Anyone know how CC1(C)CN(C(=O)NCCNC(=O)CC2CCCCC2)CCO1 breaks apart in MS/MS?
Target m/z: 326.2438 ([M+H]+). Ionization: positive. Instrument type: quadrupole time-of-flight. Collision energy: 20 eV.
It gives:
• 87.056,32 <C3H7N2O+>
• 97.102,2 <C7H13+>
• 116.108,100 <C6H14NO+>
• 125.097,7 <C8H13O+>
• 167.155,4 <C10H19N2+>
• 185.129,6 <C9H17N2O2+>
• 202.156,8 <C9H20N3O2+>
• 211.145,72 <C11H19N2O2+>
• 326.244,45 <C17H32N3O3+>
